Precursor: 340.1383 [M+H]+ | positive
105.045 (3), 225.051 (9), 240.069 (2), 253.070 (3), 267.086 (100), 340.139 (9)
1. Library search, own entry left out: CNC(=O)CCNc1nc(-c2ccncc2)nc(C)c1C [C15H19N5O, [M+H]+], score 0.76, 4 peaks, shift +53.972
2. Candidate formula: C15H16F3N5O
3. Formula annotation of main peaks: 267.086 C12H10F3N4+
4. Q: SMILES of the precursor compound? CC(Nc1cc(C(F)(F)F)nc(-c2ccncc2)n1)C(=O)N(C)C
5. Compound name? N,N-dimethyl-2-{[2-(pyridin-4-yl)-6-(trifluoromethyl)pyrimidin-4-yl]amino}propanamide
6. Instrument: Bruker timsTOF Pro 2
7. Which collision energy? 40 eV
8. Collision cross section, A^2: 186.4
